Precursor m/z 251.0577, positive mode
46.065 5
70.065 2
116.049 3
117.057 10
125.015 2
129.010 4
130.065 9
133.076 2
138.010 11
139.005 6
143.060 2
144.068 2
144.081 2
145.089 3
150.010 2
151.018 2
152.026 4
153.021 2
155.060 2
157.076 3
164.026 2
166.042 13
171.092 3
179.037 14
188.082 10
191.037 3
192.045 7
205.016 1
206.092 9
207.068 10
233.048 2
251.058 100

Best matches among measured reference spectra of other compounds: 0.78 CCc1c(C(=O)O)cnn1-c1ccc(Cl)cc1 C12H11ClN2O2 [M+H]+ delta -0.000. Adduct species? [M+H]+. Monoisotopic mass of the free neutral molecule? 250.0509. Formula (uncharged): C12H11ClN2O2. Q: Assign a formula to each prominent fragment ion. 207.068 C11H12ClN2+; 192.045 C10H9ClN2+; 179.037 C9H8ClN2+; 157.076 C10H9N2+. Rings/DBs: 8. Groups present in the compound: carboxylic acid, benzene ring, pyrazole, aryl chloride. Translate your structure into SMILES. CCc1c(C(=O)O)cnn1-c1ccccc1Cl. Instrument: Orbitrap ID-X. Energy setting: merged NCE 20/45/60.
